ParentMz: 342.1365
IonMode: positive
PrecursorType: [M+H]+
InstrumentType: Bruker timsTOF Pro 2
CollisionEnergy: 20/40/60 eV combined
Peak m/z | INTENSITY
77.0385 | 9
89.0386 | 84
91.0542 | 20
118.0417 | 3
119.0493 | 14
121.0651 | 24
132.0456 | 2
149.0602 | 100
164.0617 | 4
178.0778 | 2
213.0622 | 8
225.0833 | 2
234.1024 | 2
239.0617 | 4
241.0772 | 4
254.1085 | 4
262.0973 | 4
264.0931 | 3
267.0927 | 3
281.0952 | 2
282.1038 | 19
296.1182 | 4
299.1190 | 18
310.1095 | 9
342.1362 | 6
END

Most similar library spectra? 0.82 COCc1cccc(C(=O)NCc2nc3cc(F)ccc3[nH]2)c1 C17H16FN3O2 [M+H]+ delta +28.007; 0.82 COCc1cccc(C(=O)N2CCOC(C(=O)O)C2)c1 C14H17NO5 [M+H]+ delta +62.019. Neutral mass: 341.1288. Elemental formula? C17H16FN5O2. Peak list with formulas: 149.0602 C9H9O2+, 121.0651 C8H9O+, 89.0386 C7H5+. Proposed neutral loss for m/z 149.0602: C8H8FN5. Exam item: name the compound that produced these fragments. N-[2-fluoro-5-(5-methyl-1H-1,2,3,4-tetrazol-1-yl)phenyl]-3-(methoxymethyl)benzamide. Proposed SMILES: COCc1cccc(C(=O)Nc2cc(-n3nnnc3C)ccc2F)c1.
